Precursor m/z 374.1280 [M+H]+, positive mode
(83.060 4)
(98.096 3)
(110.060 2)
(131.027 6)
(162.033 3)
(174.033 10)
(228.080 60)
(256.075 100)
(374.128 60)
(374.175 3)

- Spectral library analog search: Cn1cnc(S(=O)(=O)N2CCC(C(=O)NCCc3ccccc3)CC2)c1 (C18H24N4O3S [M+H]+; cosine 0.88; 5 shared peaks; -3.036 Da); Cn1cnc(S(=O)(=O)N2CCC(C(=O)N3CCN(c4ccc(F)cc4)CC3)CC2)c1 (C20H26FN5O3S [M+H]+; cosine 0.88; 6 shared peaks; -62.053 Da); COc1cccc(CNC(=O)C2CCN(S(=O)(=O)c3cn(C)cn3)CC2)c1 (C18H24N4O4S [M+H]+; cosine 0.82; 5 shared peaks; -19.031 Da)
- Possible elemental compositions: C17H19N5O3S (-0.4 ppm), C9H21ClFN9O2S (-1.1 ppm), C14H26ClFNO5P (-3.7 ppm), C17H22ClF2N3S (+4.3 ppm), C10H21F5N3O4P (+4.7 ppm); 49 CHNOPSFCl formulas within 5 ppm
- Molecular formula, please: C17H19N5O3S
- Molecular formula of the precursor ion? C17H20N5O3S+
- For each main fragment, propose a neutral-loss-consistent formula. 256.075 C10H14N3O3S+, 228.080 C9H14N3O2S+, 174.033 C5H8N3O2S+, 83.060 C4H7N2+
- What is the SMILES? Cn1cnc(S(=O)(=O)N2CCC(C(=O)Nc3cccc(C#N)c3)CC2)c1
- Name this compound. N-(3-cyanophenyl)-1-[(1-methyl-1H-imidazol-4-yl)sulfonyl]piperidine-4-carboxamide
- MS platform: Orbitrap ID-X
- CE: 20% (normalized)
